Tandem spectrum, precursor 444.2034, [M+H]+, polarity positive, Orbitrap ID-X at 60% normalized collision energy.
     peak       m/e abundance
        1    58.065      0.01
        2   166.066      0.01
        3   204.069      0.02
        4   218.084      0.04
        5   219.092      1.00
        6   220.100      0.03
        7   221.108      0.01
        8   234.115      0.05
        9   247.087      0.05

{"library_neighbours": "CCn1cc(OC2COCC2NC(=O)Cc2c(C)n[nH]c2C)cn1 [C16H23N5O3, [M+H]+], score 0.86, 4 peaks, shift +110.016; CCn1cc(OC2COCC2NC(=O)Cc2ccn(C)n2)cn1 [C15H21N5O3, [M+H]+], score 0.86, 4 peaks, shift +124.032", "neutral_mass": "443.1957", "candidate_formulas": "C25H25N5O3 (+0.9 ppm), C12H30ClF4N9S (-1.9 ppm), C21H34Cl2F3NO (-1.9 ppm), C16H31ClFN5O6 (+3.2 ppm); 70 CHNOPSFCl formulas within 5 ppm", "formula": "C25H25N5O3", "precursor_ion": "C25H26N5O3+", "fragments": "247.087 C16H11N2O+; 234.115 C16H14N2+; 219.092 C15H11N2+; 218.084 C15H10N2+", "smiles": "Cc1ccc2nc(-c3cccnc3)cc(C(=O)N3CCCC3CC3(C)NC(=O)NC3=O)c2c1"}
